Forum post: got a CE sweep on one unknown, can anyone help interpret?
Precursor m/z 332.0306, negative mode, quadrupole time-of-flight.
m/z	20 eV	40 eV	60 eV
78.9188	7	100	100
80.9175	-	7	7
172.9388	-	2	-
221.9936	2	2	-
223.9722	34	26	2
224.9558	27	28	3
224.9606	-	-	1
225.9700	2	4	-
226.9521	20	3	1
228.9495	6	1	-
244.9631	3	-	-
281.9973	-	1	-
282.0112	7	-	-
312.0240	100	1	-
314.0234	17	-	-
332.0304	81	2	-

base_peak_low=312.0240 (C13H15BrNO3-); base_peak_high=78.9188 (Br-)
Q: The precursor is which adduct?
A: [M-H]-
Q: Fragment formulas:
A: 312.0240 C13H15BrNO3-; 223.9722 C9H7BrNO-; 78.9188 Br-
Q: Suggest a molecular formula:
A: C13H17BrFNO3
Q: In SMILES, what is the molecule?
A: c1(F)cc(Br)ccc1CCC(=O)NC(C)(CO)CO
Q: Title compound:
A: 3-(4-bromo-2-fluorophenyl)-N-(1,3-dihydroxy-2-methylpropan-2-yl)propanamide
